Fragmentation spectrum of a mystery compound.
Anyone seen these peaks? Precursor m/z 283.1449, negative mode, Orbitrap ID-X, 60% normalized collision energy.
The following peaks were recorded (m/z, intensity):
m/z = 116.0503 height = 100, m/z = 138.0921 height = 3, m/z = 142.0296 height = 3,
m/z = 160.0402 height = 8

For [M-H]- the neutral molecule weighs 283.1449 + 1.0073 = 284.1522.
5 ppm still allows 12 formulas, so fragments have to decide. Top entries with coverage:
C7H18F2N8O2 +0.3 ppm, 97%
C17H20N2O2 -1.1 ppm, 100%
C10H17FN8O +4.4 ppm, 90%
Best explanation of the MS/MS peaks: C17H20N2O2 (-1.1 ppm, RDBE 9).
Fragment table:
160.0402 C9H6NO2-, loss of C8H13N
142.0296 C9H4NO-, loss of C8H15NO
116.0503 C8H6N-, loss of C9H13NO2
Suggested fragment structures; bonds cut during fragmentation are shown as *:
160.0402 *OC(=O)c1c[nH]c2ccccc12
142.0296 *C(=O)c1c[nH]c2ccccc12
116.0503 *c1c[nH]c2ccccc12
Class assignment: Indoles and derivatives / Indolecarboxylic acids and derivatives
Identified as tropisetron (C17H20N2O2); SMILES: O(C(=O)c1c[nH]c2ccccc12)C1CC2CCC(C1)N2C
